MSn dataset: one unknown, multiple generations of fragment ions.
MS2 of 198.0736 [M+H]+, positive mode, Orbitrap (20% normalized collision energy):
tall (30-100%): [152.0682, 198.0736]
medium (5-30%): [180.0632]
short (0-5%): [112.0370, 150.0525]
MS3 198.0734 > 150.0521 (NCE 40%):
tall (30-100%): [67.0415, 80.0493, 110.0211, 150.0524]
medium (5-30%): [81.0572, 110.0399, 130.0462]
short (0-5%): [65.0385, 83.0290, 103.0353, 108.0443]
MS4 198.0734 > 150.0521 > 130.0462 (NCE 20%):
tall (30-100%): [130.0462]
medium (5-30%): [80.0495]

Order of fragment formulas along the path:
C7H11F3NO2+ -(CH4O2)-> C6H7F3N+ -(FH)-> C6H6F2N+
Formula	C7H10F3NO2
Smiles	O=C(O)C1CCN(CC(F)(F)F)C1
